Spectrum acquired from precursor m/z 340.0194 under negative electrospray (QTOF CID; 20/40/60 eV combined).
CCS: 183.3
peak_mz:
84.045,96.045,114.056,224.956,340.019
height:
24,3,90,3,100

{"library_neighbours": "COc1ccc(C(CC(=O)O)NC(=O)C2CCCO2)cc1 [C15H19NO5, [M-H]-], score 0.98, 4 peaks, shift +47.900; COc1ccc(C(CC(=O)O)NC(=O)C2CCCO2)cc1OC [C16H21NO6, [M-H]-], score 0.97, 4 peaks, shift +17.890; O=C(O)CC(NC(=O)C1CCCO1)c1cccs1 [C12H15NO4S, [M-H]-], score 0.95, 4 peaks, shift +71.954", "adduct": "[M-H]-", "formula": "C14H16BrNO4", "fragments": "114.056 C5H8NO2-; 96.045 C5H6NO-; 84.045 C4H6NO-", "smiles": "O=C(O)CC(NC(=O)C1CCCO1)c1cccc(Br)c1"}
